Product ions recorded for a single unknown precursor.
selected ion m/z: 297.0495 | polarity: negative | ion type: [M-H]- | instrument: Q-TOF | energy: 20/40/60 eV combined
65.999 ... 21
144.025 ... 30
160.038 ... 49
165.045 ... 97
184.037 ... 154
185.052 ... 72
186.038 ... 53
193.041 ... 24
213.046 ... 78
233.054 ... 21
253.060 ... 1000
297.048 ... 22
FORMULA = C13H9F3N2O3
NAME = 6-methyl-4-oxo-1-[2-(trifluoromethyl)phenyl]-1,4-dihydropyridazine-3-carboxylic acid
SMILES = Cc1cc(=O)c(C(=O)O)nn1-c1ccccc1C(F)(F)F
